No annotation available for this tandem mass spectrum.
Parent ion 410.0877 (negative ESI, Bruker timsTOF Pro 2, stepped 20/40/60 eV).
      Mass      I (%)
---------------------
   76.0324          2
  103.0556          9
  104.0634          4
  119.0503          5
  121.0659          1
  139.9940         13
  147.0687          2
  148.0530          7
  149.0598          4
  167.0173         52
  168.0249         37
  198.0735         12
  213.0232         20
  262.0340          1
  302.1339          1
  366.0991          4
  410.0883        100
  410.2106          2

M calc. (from [M-H]-): 410.0877 + 1.0073 = 411.0950 Da
Accurate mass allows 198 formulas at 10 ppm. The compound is C19H19F2NO5S (-0.5 ppm, 10 rings plus double bonds).
What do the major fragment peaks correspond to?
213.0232 C9H9O4S-, loss of C10H9F2NO
198.0735 C10H10F2NO-, loss of C9H8O4S
167.0173 C8H7O2S-, loss of C11H11F2NO3
148.0530 C9H8O2-, loss of C10H10F2NO3S
139.9940 C6H4O2S-, loss of C13H14F2NO3
119.0503 C8H7O-, loss of C11H11F2NO4S
103.0556 C8H7-, loss of C11H11F2NO5S
Formula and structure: C19H19F2NO5S; c1(CCC(=O)O)ccc(S(=O)(=O)N2CCCc3cc(OC(F)F)ccc32)cc1
